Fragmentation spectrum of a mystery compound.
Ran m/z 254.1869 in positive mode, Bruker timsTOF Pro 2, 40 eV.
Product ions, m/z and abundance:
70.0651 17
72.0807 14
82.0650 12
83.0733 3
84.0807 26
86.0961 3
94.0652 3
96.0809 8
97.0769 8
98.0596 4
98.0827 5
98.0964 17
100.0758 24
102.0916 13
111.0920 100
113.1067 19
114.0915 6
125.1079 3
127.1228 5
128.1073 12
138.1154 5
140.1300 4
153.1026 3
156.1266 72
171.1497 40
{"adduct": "[M+H]+", "neutral_mass": "253.1790", "precursor_ion": "C13H24N3O2+", "fragments": "171.1497 C9H19N2O+; 156.1266 C8H16N2O+; 111.0920 C6H11N2+", "formula": "C13H23N3O2", "rdbe": "4", "groups": "alcohol; tertiary amine; piperazine", "smiles": "Cc1cc(CN2CCN(CC(C)O)C(C)C2)no1", "name": "1-{2-methyl-4-[(5-methyl-1,2-oxazol-3-yl)methyl]piperazin-1-yl}propan-2-ol"}
